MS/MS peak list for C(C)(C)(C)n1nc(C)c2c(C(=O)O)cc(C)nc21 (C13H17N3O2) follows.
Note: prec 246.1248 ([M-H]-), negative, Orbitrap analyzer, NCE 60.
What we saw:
       m/e  Abundance
=====================
  117.0457          7
  130.0405         38
  145.0639        100
  146.0721          8
  160.0508          8
